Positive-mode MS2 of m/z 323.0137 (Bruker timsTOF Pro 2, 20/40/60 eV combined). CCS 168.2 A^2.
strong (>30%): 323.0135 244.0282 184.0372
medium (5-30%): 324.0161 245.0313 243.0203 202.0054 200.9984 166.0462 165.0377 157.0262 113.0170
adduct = [M+H]+
formula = C11H9F3N2O2S2
smiles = CS(=O)(=O)Nc1ncc(Cc2ccc(F)c(F)c2F)s1
